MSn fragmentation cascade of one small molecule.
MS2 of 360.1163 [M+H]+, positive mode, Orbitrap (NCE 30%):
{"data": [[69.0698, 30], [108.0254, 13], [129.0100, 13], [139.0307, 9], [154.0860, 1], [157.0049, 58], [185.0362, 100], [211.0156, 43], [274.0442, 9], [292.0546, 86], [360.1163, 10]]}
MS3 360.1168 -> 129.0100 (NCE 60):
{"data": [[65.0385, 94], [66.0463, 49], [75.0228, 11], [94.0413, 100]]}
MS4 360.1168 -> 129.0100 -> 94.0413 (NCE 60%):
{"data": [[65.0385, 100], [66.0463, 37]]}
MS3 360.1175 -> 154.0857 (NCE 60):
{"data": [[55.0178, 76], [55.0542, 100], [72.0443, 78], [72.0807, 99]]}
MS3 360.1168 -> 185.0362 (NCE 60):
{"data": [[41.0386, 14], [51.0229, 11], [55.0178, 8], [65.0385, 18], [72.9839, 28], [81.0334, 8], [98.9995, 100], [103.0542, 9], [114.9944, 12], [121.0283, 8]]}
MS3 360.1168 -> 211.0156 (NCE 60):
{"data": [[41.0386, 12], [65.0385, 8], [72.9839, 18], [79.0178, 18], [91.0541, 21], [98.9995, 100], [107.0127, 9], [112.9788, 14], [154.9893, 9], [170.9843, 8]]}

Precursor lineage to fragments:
C17H21ClF2NO3+ -(C11H15F2NO2)-> C6H6ClO+ -(Cl)-> C6H6O+
C17H21ClF2NO3+ -(C8H11F2NO)-> C9H10ClO2+
C17H21ClF2NO3+ -(C7H13F2N)-> C10H8ClO3+
- MolecularFormula: C17H20ClF2NO3
- Please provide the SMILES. O=C(c1cc(Cl)c2c(c1)OCCCO2)N(CC(F)F)CC1CCC1
